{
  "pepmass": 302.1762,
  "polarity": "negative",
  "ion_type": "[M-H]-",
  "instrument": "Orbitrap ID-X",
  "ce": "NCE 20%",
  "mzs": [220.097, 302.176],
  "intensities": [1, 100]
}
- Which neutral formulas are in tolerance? C18H25NO3 (+0.1 ppm), C11H25N7OS (-2.2 ppm), C13H26ClN5O (+2.9 ppm), C12H26N5O2P (+3.5 ppm), C15H26FNO4 (-3.7 ppm); 8 CHNOPSFCl formulas within 5 ppm
- Neutral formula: C18H25NO3
- SMILES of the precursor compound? CCCCC(=O)Nc1ccc(C(=O)OC2CCCCC2)cc1
- Name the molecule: cyclohexyl 4-(pentanoylamino)benzoate
